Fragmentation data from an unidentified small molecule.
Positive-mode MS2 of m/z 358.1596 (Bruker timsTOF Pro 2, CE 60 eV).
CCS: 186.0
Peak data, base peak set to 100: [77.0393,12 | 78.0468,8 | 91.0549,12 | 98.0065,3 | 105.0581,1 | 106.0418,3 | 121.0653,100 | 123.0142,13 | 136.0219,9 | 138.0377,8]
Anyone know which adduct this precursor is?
[M+H]+
Best-fit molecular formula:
C19H23N3O2S
SMILES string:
COc1ccc(CN(C(=O)NC(c2nccs2)C2CC2)C2CC2)cc1
Identify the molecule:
1-cyclopropyl-3-[cyclopropyl(1,3-thiazol-2-yl)methyl]-1-[(4-methoxyphenyl)methyl]urea
